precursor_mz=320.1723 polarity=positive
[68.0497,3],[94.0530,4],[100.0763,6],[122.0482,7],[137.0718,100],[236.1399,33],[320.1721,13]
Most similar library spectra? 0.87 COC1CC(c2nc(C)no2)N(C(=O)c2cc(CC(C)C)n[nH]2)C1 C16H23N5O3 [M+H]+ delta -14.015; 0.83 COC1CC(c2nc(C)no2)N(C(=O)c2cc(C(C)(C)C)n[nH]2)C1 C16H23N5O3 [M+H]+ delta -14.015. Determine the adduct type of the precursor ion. [M+H]+. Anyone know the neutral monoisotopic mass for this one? 319.1644. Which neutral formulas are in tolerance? C15H21N5O3 (+1.8 ppm), C9H22N9O2P (+5.1 ppm), C15H24ClF2N3 (+7.3 ppm), C13H20F3N5O (+9.5 ppm); 20 CHNOPSFCl formulas within 10 ppm. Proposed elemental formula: C15H21N5O3. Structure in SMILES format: COC1CC(c2nc(C)no2)N(C(=O)c2cc(C(C)C)[nH]n2)C1. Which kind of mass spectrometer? Bruker timsTOF Pro 2. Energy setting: 20/40/60 eV combined. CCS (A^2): 175.5.
